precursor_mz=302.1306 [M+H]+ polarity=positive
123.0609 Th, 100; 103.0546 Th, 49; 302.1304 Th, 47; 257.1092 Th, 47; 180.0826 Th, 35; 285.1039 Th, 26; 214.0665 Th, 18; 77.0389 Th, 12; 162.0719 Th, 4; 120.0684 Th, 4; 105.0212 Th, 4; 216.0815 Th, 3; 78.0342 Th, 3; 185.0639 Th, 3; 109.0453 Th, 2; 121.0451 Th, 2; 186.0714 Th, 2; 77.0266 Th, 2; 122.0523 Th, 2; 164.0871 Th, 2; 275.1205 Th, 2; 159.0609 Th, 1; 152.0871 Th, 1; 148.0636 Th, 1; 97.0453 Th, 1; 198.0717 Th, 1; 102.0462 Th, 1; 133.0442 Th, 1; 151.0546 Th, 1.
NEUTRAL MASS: 301.1227
FORMULA: C16H16FN3O2
FRAGMENTS: 285.1039 C16H14FN2O2+; 257.1092 C15H14FN2O+; 180.0826 C10H11FNO+; 123.0609 C8H8F+; 103.0546 C8H7+
DIAGNOSTIC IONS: 109.0453 = fluorobenzyl, 77.0389 = phenyl
GROUPS: amide; benzene ring; pyridine; aryl fluoride
SMILES: CN(CCc1ccc(F)cc1)C(=O)c1ccc(C(N)=O)nc1
INSTRUMENT: Bruker timsTOF Pro 2
COLLISION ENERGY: 20/40/60 eV combined
CCS: 166.5
